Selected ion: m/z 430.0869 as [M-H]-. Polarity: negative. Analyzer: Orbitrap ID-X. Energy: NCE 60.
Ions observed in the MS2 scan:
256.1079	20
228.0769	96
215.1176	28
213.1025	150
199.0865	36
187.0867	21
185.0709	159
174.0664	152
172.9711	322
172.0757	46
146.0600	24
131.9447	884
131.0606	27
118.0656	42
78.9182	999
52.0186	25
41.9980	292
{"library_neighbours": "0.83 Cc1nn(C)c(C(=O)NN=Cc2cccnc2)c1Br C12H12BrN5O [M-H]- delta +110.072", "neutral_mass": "431.0957", "formula": "C19H22BrN5O2", "diagnostic_ions": "78.9182 = bromide; 41.9980 = cyanate", "smiles": "CC(=NNC(=O)c1c(Br)c(C)nn1C)c1cccc(NC(=O)C2CCC2)c1", "name": "N-(3-{N-[(4-bromo-1,3-dimethyl-1H-pyrazol-5-yl)carbonyl]ethanehydrazonoyl}phenyl)cyclobutanecarboxamide"}
